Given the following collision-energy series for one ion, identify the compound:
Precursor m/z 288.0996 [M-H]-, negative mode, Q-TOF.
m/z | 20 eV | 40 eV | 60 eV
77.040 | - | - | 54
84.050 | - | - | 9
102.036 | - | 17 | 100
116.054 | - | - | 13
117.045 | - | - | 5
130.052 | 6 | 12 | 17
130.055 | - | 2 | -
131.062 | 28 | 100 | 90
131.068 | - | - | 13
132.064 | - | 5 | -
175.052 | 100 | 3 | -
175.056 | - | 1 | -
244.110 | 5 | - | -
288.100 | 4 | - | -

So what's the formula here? C14H15N3O4. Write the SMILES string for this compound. O=C(O)C1COCCN1C(=O)Cn1ncc2ccccc21.
